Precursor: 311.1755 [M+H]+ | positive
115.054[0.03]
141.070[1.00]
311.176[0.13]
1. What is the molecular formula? C19H22N2O2
2. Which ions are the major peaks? 141.070 C11H9+
3. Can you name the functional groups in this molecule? amide; tertiary amine; benzene ring; morpholine
4. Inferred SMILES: O=C(NC1CC1)C1CN(Cc2cccc3ccccc23)CCO1
5. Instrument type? Orbitrap ID-X
6. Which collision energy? merged NCE 20/30/60
